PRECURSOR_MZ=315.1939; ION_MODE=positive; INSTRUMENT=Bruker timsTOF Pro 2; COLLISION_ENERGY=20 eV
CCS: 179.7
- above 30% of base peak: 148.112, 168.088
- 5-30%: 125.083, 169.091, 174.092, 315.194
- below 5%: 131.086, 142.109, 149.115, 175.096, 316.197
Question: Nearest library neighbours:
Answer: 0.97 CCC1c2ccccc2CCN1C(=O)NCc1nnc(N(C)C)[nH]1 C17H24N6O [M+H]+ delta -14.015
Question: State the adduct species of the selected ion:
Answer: [M+H]+
Question: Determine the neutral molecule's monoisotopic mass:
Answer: 314.1855
Question: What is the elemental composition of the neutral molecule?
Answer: C16H22N6O
Question: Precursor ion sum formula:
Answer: C16H23N6O+
Question: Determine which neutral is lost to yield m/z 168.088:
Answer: C10H13N
Question: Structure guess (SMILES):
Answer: [nH]1c(CNC(=O)N2CCc3ccccc3C2C)nnc1N(C)C
